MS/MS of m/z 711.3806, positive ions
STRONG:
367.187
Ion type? [2M+Na]+
MONOISOTOPIC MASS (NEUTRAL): 344.1961
What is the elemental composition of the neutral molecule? C17H24N6O2
What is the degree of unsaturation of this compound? 9
Instrument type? Bruker timsTOF Pro 2
CE: 40 eV
CCS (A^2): 264.2
